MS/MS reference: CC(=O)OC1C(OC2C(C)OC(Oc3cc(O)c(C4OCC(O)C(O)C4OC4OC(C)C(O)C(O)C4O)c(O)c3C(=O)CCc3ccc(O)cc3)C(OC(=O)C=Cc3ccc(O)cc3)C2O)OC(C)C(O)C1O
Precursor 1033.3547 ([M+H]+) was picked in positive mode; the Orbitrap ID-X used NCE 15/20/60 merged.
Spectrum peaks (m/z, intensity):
147.044 999 <C9H7O2+>
119.049 432 <C8H7O+>
293.102 397
91.054 326 <C7H7+>
107.049 312 <C7H7O+>
189.076 289 <C8H13O5+>
335.113 219
171.065 147 <C8H11O4+>
275.091 144
111.044 124 <C6H7O2+>
83.049 116 <C5H7O+>
65.038 98 <C5H5+>
